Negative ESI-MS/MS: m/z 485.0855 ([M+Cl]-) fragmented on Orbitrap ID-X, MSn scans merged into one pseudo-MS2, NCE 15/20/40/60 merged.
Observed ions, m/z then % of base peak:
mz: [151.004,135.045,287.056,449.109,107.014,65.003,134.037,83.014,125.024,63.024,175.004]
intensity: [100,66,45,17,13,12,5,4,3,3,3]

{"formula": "C21H22O11", "precursor_ion": "C21H22ClO11-", "fragments": "449.109 C21H21O11-, 287.056 C15H11O6-, 151.004 C7H3O4-, 135.045 C8H7O2-, 134.037 C8H6O2-, 107.014 C6H3O2-, 83.014 C4H3O2-, 65.003 C4HO-", "np_class": "Shikimates and Phenylpropanoids / Flavonoids", "smiles": "O=C1CC(c2ccc(O)c(O)c2)Oc2cc(OC3OC(CO)C(O)C(O)C3O)cc(O)c21", "name": "Eriodictyol-7-O-glucoside", "reported_from": "Viscum coloratum, Viscum articulatum, among others"}
